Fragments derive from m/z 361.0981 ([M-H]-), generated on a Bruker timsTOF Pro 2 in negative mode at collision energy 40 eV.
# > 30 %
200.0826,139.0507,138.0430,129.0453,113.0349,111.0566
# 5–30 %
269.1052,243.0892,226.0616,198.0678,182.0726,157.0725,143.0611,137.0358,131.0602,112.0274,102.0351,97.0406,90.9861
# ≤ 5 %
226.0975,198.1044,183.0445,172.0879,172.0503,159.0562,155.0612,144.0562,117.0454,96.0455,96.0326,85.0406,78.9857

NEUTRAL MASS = 362.1049
PRECURSOR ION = C16H17N4O4S-
FORMULA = C16H18N4O4S
RDBE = 10
SMILES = CC(NC(=O)c1cnc2ccccc2n1)C(=O)N1CCS(=O)(=O)CC1
NAME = N-[1-(1,1-dioxo-1lambda6-thiomorpholin-4-yl)-1-oxopropan-2-yl]quinoxaline-2-carboxamide
